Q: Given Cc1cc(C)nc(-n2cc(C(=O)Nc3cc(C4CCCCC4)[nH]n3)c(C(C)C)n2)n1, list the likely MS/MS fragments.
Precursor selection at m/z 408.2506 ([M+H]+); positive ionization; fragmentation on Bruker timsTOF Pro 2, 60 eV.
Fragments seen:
mz,intensity,formula
82.0659,17,
107.0610,64,C6H7N2+
132.0692,17,C8H8N2+
134.0719,14,C7H8N3+
146.0841,16,C9H10N2+
147.0917,27,C9H11N2+
148.0882,17,C8H10N3+
172.0992,26,
175.0987,100,C9H11N4+
176.1068,12,
188.1186,14,
201.1141,27,C11H13N4+
215.1298,61,C12H15N4+
217.1456,31,C12H17N4+
225.1142,13,C13H13N4+
243.1247,56,C13H15N4O+
CCS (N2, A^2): 219.4
